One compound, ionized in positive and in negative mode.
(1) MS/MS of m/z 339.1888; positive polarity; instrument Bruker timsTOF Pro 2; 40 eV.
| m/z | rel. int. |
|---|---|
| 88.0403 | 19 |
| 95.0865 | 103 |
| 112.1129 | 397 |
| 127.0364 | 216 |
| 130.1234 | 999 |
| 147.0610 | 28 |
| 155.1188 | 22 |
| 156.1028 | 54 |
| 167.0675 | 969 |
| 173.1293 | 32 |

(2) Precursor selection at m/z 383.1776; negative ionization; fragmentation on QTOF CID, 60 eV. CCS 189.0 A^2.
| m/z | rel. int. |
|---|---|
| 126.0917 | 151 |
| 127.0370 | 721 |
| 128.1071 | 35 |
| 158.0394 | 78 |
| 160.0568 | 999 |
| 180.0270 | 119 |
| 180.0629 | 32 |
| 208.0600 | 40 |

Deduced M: 338.1815 from 339.1888 as [M+H]+; 338.1794 from 383.1776 as [M+HCOO]-.
Composition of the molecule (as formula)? C18H24F2N2O2. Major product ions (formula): from the [M+H]+ precursor, 167.0675 C10H9F2+; 130.1234 C7H16NO+; 127.0364 C7H5F2+; 112.1129 C7H14N+; 95.0865 C7H11+. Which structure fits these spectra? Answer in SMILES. CC1CC(CO)CN(C(=O)NC2CCCc3c(F)cc(F)cc32)C1. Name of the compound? N-[(1R)-5,7-difluoro-1,2,3,4-tetrahydronaphthalen-1-yl]-3-(hydroxymethyl)-5-methylpiperidine-1-carboxamide.
